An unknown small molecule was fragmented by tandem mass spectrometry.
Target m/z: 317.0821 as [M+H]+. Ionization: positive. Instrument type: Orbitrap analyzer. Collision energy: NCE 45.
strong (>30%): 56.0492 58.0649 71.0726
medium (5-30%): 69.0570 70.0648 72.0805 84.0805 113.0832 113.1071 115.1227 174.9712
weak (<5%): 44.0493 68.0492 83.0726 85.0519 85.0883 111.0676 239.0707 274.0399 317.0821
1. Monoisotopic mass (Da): 316.0745
2. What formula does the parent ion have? C14H19Cl2N2O2+
3. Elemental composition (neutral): C14H18Cl2N2O2
4. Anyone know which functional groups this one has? amide; tertiary amine; benzene ring; piperazine; aryl chloride
5. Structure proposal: CCN1CCN(C(=O)COc2ccc(Cl)cc2Cl)CC1
6. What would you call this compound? 2-(2,4-dichlorophenoxy)-1-(4-ethylpiperazin-1-yl)ethanone
